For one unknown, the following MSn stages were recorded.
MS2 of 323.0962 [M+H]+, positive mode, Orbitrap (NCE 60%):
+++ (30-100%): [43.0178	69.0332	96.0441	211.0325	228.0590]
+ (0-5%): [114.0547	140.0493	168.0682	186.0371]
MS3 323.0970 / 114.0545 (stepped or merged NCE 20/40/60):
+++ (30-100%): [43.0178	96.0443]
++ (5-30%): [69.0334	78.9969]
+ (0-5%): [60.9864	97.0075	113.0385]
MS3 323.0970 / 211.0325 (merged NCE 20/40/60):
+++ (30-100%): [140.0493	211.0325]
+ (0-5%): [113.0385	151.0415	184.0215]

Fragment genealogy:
C17H15N4OS+, minus C5H8N2O gives C12H7N2S+
formula	C17H14N4OS
smiles	Cc1ocnc1CNc1ncnc2sc(-c3ccccc3)cc12
